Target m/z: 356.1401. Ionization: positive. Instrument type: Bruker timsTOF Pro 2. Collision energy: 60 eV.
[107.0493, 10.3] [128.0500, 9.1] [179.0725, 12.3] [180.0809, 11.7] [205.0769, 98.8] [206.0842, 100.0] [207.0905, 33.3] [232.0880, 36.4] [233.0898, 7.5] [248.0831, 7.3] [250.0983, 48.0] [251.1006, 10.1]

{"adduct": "[M+H]+", "candidate_formulas": "C10H20F2N7O3P (-1.4 ppm), C22H17N3O2 (+2.1 ppm), C11H25N5O4S2 (-5.6 ppm), C16H25ClF3NS (-5.7 ppm); 73 CHNOPSFCl formulas within 10 ppm", "formula": "C22H17N3O2", "precursor_ion": "C22H18N3O2+", "smiles": "O=C(NCc1ccc(O)cc1)c1cc(-c2ccncc2)nc2ccccc12", "name": "N-[(4-hydroxyphenyl)methyl]-2-(pyridin-4-yl)quinoline-4-carboxamide"}
